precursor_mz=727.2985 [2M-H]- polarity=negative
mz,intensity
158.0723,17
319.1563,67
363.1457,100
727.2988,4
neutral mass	364.1535
formula	C20H20N4O3
groups	carboxylic acid, methoxy, tertiary amine, benzene ring
smiles	OC(=O)C(c1cccc(OC)c1)N1CCn2c(nnc2-c2ccccc2)C1
instrument	Bruker timsTOF Pro 2
collision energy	20 eV
ccs	262.9
